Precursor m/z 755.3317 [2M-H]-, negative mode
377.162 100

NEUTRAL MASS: 378.1692
FORMULA: C21H22N4O3
FRAGMENTS: 377.162 C21H21N4O3-
RDBE: 13
INSTRUMENT: Bruker timsTOF Pro 2
COLLISION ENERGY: 40 eV
CCS: 267.0
